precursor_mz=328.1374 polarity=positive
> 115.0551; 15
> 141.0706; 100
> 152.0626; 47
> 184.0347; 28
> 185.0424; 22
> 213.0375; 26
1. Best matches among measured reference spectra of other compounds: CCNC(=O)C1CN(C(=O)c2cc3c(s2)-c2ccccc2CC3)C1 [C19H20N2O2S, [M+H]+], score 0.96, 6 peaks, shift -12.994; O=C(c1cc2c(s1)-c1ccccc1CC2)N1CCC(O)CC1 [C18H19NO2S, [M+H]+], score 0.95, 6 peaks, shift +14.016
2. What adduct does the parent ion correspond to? [M+H]+
3. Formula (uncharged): C19H21NO2S
4. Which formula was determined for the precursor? C19H22NO2S+
5. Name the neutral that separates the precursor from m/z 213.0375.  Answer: C6H13NO
6. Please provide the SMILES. C=CCC(CO)CNC(=O)c1cc2c(s1)-c1ccccc1CC2
7. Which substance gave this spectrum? N-[3-hydroxy-2-(prop-2-en-1-yl)propyl]-4H,5H-naphtho[1,2-b]thiophene-2-carboxamide
8. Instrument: Bruker timsTOF Pro 2
9. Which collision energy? 60 eV
10. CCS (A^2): 263.8
